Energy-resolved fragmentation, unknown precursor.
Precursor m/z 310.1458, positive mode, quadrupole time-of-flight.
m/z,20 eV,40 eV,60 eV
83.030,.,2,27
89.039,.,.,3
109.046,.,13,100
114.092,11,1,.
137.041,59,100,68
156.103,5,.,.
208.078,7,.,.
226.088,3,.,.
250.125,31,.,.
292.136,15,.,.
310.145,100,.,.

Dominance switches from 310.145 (C16H21FNO4+) to 109.046 (C7H6F+) across the collision energy range.
Q: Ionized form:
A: [M+H]+
Q: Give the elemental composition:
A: C16H20FNO4
Q: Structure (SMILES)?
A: Cc1ccc(F)c(C(=O)N(CCC(=O)O)CC2CCCO2)c1
Q: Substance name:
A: 3-[1-(2-fluoro-5-methylphenyl)-N-[(oxolan-2-yl)methyl]formamido]propanoic acid
